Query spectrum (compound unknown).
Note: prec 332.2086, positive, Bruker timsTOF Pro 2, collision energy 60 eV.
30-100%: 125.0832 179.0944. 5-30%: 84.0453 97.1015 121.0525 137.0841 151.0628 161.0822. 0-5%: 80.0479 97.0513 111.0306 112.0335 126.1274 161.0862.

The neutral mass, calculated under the [M+H]+ assumption, is 332.2086 - 1.0073 = 331.2013 Da.
There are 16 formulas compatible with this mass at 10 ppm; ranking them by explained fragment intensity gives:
C17H25N5O2 +1.5 ppm, 95%
C17H30FNO2S +9.6 ppm, 95%
C15H24F3N5 +8.9 ppm, 92%
Parsimony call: C17H25N5O2 (+1.5 ppm, RDBE 8) beats C17H30FNO2S, which covers the fragments equally but needs more heteroatom kinds.
Going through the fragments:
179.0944 C8H11N4O+, loss of C9H15NO
151.0628 C6H7N4O+, loss of C11H19NO
137.0841 C6H9N4+, loss of C11H17NO2
125.0832 C5H9N4+, loss of C12H17NO2
121.0525 C5H5N4+, loss of C12H21NO2
97.1015 C7H13+, loss of C10H13N5O2
84.0453 C4H6NO+, loss of C13H20N4O
Putative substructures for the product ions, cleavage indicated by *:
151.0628 *C(=O)Nc1nncn1C1CC1
125.0832 *Nc1nncn1C1CC1
121.0525 *Nc1nncn1C1CC1
97.1015 *C1CCC(C)CC1
Best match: N-(4-cyclopropyl-4H-1,2,4-triazol-3-yl)-1-(4-methylcyclohexyl)-5-oxopyrrolidine-3-carboxamide (C17H25N5O2), SMILES CC1CCC(N2CC(C(=O)Nc3nncn3C3CC3)CC2=O)CC1
